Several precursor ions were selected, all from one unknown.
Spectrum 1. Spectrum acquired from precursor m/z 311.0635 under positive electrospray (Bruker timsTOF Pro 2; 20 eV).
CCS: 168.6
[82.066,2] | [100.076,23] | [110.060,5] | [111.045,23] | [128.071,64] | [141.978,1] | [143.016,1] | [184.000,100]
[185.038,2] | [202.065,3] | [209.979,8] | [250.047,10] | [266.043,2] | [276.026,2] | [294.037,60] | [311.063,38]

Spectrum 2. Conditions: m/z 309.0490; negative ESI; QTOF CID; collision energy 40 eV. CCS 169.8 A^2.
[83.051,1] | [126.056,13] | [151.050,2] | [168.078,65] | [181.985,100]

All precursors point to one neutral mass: 310.0562 from 311.0635 as [M+H]+; 310.0563 from 309.0490 as [M-H]-.
What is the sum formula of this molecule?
C12H14N4O2S2
MS2 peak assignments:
from the [M+H]+ precursor, 294.037 C12H12N3O2S2+, 184.000 C6H6N3S2+, 128.071 C6H10NO2+, 111.045 C6H7O2+, 100.076 C5H10NO+
In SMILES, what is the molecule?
NC(=O)CCCCC(=O)Nc1nc(-c2cccs2)ns1
